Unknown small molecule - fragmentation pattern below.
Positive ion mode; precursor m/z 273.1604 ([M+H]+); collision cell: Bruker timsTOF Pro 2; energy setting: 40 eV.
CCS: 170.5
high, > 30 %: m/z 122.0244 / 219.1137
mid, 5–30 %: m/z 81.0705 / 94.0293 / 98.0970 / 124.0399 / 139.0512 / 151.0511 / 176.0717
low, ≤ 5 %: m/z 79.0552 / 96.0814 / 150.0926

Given [M+H]+, one obtains M = 273.1604 - 1.0073 = 272.1531 Da.
Within 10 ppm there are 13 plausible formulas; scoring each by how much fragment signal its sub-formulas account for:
C8H22ClFN6O +1.3 ppm, 49%
C7H22FN6O2P +2.0 ppm, 38%
C16H20N2O2 +2.4 ppm, 100%
C11H21ClN6 +5.5 ppm, 44%
C16H20N2O2 accounts for the largest share of fragment intensity and is selected (+2.4 ppm, RDBE 8).
Fragment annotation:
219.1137 C12H15N2O2+, loss of C4H6
176.0717 C10H10NO2+, loss of C6H11N
124.0399 C6H6NO2+, loss of C10H15N
122.0244 C6H4NO2+, loss of C10H17N
98.0970 C6H12N+, loss of C10H9NO2
94.0293 C5H4NO+, loss of C11H17NO
81.0705 C6H9+, loss of C10H12N2O2
Fragment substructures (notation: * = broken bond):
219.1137 *Oc1ccc(C(=O)N2CC3CCC2C3)cn1
176.0717 *C(=O)c1ccc(OCC2CC2)nc1
124.0399 *Oc1ccc(C(*)=O)cn1
122.0244 *Oc1ccc(C(*)=O)cn1
The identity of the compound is O=C(c1ccc(OCC2CC2)nc1)N1CC2CCC1C2, formula C16H20N2O2.
